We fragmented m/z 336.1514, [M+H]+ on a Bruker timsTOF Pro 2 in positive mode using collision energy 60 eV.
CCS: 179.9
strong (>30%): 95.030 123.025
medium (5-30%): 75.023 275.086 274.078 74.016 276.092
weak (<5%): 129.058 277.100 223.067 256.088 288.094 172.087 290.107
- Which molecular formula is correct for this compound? C20H18FN3O
- Please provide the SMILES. O=C(Nc1ccccc1-c1ncc2n1CCCC2)c1ccc(F)cc1
